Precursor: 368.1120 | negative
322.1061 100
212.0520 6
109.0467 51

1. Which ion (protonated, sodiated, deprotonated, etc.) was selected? [M+HCOO]-
2. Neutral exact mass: 323.1133
3. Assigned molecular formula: C17H16F3NO2
4. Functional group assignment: amide; benzene ring; aryl fluoride
5. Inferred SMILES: CC(NC(=O)Cc1cccc(F)c1)c1cccc(OC(F)F)c1
6. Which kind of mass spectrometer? Bruker timsTOF Pro 2
7. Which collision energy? 20 eV
8. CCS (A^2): 179.7
